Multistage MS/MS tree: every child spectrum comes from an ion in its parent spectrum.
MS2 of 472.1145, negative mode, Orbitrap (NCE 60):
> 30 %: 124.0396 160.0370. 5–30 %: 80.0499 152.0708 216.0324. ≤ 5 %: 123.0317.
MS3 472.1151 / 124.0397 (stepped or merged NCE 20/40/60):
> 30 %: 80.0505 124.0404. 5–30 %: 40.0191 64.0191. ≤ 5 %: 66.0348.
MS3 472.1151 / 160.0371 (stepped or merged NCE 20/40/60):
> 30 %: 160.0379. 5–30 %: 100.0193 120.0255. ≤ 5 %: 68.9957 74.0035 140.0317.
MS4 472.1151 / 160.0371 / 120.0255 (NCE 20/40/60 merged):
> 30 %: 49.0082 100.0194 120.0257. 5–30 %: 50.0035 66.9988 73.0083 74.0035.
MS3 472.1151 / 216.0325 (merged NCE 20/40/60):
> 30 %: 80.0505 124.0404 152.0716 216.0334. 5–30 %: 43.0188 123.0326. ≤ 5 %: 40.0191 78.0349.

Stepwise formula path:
C20H21F3N3O5S-, minus C14H15F3N2O3S gives C6H6NO2-
Question: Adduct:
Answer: [M-H]-
Question: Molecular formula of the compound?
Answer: C20H22F3N3O5S
Question: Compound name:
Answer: ETHYL 1-METHYL-4-[(2-{[3-(TRIFLUOROMETHYL)PHENYL]CARBAMOYL}PYRROLIDIN-1-YL)SULFONYL]-1H-PYRROLE-2-CARBOXYLATE
Question: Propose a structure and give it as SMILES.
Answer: c1(C(=O)OCC)cc(S(=O)(=O)N2CCCC2C(=O)Nc2cccc(C(F)(F)F)c2)cn1C
